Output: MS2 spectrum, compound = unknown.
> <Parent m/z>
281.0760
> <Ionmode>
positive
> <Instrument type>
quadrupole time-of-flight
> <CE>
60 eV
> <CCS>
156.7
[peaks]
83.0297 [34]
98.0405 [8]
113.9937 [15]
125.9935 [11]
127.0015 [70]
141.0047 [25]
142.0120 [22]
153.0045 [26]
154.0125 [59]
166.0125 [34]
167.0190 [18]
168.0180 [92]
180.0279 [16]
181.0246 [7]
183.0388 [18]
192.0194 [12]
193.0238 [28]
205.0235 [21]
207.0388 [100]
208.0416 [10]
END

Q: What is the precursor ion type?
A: [M+H]+
Q: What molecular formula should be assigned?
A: C13H13FN2O2S
Q: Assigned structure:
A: CN(c1nc2cccc(F)c2s1)C1CC(C(=O)O)C1
